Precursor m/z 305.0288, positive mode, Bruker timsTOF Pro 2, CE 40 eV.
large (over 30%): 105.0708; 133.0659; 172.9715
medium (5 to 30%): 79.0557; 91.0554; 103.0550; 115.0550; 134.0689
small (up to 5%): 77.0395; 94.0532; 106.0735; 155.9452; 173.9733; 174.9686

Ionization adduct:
[M+H]+
Calc. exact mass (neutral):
304.0211
Which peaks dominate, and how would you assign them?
172.9715 C5H6BrN2+, 133.0659 C9H9O+, 115.0550 C9H7+, 105.0708 C8H9+, 103.0550 C8H7+
Q: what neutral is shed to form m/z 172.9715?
C9H8O
Characteristic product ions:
91.0554 = benzyl/tropylium, 77.0395 = phenyl
Assigned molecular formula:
C14H13BrN2O
Annotation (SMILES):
OC1Cc2ccccc2C1Nc1ccc(Br)cn1
